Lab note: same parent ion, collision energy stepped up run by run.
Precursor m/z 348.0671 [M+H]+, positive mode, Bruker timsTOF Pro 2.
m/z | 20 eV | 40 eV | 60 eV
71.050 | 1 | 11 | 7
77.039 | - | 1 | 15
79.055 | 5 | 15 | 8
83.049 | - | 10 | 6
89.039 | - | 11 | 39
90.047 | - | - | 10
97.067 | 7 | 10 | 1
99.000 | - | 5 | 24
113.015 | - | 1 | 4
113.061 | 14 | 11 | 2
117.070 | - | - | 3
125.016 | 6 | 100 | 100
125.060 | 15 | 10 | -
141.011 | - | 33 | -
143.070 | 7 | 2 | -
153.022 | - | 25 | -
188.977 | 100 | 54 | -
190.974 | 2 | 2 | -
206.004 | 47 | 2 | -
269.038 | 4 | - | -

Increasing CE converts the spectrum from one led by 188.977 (C7H6ClO2S+) to one led by 125.016 (C7H6Cl+).
Question: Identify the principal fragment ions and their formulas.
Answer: 206.004 C7H9ClNO2S+, 188.977 C7H6ClO2S+, 125.060 C7H9O2+, 125.016 C7H6Cl+, 113.061 C6H9O2+, 97.067 C6H9O+, 89.039 C7H5+, 79.055 C6H7+
Question: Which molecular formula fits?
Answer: C14H18ClNO5S
Question: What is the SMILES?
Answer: Cc1ccc(S(=O)(=O)NC2(CC(=O)O)CCOCC2)c(Cl)c1
Question: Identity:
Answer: 2-[4-(2-chloro-4-methylbenzenesulfonamido)oxan-4-yl]acetic acid
